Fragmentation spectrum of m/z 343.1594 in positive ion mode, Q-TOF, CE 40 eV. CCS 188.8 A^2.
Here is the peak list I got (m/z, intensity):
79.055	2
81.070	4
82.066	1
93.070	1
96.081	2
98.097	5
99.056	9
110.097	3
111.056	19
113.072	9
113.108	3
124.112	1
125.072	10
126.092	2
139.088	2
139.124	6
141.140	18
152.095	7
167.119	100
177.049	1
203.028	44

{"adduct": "[M+H]+", "formula": "C18H22N4OS", "smiles": "CN1C2CCC1CN(C(=O)Nc1cc(-c3ccccc3)ns1)CC2"}
